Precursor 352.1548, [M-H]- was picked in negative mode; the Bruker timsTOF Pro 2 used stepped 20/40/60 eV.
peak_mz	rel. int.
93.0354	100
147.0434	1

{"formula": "C21H23NO4", "smiles": "CC(Oc1ccccc1)C(=O)N1CCC(C(=O)O)(c2ccccc2)CC1"}
